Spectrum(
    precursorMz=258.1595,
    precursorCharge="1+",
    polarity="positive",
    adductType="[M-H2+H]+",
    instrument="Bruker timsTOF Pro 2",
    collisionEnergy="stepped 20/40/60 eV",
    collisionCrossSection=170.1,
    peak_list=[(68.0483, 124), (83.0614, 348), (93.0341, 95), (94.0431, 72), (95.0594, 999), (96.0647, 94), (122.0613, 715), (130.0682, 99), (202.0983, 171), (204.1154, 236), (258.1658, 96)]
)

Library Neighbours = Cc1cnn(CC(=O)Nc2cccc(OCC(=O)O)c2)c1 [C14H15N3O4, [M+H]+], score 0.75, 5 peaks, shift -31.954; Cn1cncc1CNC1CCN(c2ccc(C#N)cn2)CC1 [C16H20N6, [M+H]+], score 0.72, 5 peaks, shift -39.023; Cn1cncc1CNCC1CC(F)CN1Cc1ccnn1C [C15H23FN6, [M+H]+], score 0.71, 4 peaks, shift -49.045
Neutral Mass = 259.1685
Formula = C15H21N3O
Smiles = c1(CNc2cccc(OC(C)CC)c2)cnn(C)c1
Name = 3-(butan-2-yloxy)-N-[(1-methyl-1H-pyrazol-4-yl)methyl]aniline
